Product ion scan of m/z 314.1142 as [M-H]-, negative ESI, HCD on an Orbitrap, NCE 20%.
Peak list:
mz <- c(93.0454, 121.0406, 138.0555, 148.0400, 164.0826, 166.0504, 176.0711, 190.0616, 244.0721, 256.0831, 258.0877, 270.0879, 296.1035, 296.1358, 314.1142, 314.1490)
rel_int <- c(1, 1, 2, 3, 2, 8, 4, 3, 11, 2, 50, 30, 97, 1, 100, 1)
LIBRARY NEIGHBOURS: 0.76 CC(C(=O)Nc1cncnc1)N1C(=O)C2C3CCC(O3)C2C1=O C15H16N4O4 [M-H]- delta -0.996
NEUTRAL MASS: 315.1219
FORMULA: C16H17N3O4
SMILES: CC(C(=O)Nc1ccncc1)N1C(=O)C2C3CCC(O3)C2C1=O
